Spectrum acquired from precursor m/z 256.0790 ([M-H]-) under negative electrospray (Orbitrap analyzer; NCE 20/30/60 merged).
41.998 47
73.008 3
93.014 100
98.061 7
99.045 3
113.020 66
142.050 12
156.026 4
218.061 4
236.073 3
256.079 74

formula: C12H13F2NO3
fragments: 113.020 C6H3F2-; 93.014 C6H2F-; 41.998 CNO-
smiles: O=C(O)CCCCNC(=O)c1cc(F)ccc1F
